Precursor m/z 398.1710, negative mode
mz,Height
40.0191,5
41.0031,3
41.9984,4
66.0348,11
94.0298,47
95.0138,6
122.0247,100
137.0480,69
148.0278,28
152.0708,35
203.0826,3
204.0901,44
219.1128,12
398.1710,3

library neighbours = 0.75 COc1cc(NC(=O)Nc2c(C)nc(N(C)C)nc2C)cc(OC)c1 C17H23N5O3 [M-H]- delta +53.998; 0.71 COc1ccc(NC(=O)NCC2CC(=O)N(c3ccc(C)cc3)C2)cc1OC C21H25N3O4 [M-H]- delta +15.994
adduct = [M-H]-
formula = C21H25N3O5
fragments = 204.0901 C11H12N2O2-; 152.0708 C8H10NO2-; 148.0278 C7H4N2O2-; 137.0480 C7H7NO2-; 94.0298 C5H4NO-
rdbe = 11
smiles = COc1cccc(NC(=O)Nc2ccc3c(c2)N(C)C(=O)C(C)(C)CO3)c1OC
instrument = Orbitrap ID-X, MSn scans merged into one pseudo-MS2
collision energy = stepped or merged NCE 15/20/40/60
